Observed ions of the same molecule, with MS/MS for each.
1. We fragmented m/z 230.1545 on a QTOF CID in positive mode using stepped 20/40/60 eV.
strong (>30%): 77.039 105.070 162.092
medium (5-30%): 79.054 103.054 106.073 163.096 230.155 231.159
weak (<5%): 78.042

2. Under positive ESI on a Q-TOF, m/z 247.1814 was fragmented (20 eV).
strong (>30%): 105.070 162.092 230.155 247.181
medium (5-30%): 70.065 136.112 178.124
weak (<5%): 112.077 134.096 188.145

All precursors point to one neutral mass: 246.1738 from 230.1545 as [M+H-NH3]+, 246.1741 from 247.1814 as [M+H]+.
Question: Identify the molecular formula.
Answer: C15H22N2O
Question: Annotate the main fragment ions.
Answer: from the [M+H]+ precursor, 230.155 C15H20NO+, 178.124 C11H16NO+, 162.092 C10H12NO+, 136.112 C9H14N+, 105.070 C8H9+
Question: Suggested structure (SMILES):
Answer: CN(CCc1ccccc1)C(=O)CC1(N)CCC1
